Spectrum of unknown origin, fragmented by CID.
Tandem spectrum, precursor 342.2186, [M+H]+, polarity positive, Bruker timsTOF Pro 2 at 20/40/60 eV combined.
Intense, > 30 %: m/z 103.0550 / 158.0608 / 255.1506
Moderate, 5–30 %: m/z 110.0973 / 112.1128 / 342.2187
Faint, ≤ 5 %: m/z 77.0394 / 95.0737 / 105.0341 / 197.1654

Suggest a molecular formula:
C20H27N3O2
Output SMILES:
c1ccc(-c2cnc(CN3CCC(CN4CCOCC4)CC3)o2)cc1
